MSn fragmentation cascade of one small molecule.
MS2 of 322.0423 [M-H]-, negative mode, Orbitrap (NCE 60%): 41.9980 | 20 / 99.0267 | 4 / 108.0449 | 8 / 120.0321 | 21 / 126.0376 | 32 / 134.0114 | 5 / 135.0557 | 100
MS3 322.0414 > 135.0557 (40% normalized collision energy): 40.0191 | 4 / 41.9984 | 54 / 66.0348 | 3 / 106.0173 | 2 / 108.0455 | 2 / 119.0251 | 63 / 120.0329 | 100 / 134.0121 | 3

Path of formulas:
C14H13ClN3O2S- -(C7H6ClNOS)-> C7H7N2O-
Which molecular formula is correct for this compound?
C14H14ClN3O2S
Resolved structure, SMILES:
Cc1sc(NC(=O)Nc2ccc(Cl)cc2)c(C(N)=O)c1C
